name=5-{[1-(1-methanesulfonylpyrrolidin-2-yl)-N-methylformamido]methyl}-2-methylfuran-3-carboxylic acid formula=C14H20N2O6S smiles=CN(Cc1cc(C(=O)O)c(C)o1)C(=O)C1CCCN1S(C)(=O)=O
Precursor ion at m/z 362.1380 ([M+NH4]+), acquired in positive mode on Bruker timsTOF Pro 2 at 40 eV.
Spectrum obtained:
abundant, over 30%	139.0387 [C7H7O3+]	121.0292 [C7H5O2+]
less abundant, 5 to 30%	148.0420 [C5H10NO2S+]	207.0825
